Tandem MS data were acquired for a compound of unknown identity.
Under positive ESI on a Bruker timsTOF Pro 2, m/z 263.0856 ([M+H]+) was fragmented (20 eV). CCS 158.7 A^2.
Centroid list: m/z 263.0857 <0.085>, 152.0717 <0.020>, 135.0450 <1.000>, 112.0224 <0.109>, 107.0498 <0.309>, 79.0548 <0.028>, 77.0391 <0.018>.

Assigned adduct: [M+H]+. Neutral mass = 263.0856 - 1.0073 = 262.0783 Da.
The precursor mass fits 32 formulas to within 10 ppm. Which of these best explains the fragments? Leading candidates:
C13H14N2O2S +2.8 ppm, 100%
C8H15ClN6S +6.0 ppm, 100%
C10H12F2N2O4 +6.9 ppm, 100%
No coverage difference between C13H14N2O2S and C8H15ClN6S was observed; formula = C13H14N2O2S (+2.8 ppm, RDBE 8).
Sub-formulas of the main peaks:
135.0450 C8H7O2+, loss of C5H8N2S
112.0224 C5H6NS+, loss of C8H9NO2
107.0498 C7H7O+, loss of C6H8N2OS
Parts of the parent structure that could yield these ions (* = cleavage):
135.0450 *C(=O)c1ccoc1C1CC1
112.0224 *C(C)c1nccs1
107.0498 *c1ccoc1C1CC1
The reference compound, CC(NC(=O)c1ccoc1C1CC1)c1nccs1, has the formula C13H14N2O2S.
